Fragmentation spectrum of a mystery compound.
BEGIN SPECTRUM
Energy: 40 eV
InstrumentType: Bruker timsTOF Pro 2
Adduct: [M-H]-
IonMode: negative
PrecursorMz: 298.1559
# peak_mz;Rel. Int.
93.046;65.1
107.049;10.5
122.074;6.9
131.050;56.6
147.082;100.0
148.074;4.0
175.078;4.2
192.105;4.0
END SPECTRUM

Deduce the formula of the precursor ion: C17H20N3O2-. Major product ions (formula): 175.078 C11H11O2-; 147.082 C10H11O-; 131.050 C9H7O-; 122.074 C6H8N3-; 93.046 C5H5N2-. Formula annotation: C17H21N3O2. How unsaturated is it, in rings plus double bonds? 9. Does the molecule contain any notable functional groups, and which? amide, alcohol, benzene ring, pyrazole. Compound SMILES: CC(O)(CCc1ccccc1)C(=O)N1CCc2[nH]ncc2C1.
